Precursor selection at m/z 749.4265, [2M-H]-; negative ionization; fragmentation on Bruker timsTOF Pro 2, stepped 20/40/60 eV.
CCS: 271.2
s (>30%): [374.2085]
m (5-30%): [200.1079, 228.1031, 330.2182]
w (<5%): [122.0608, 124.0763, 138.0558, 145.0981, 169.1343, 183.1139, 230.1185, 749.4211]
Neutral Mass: 375.2158
Formula: C20H29N3O4
Fragments: 374.2085 C20H28N3O4-; 330.2182 C19H28N3O2-; 228.1031 C14H14NO2-; 200.1079 C13H14NO-
Smiles: Cc1cc(C)cc(C)c1N1CC(C(=O)N(CCN(C)C)CC(=O)O)CC1=O
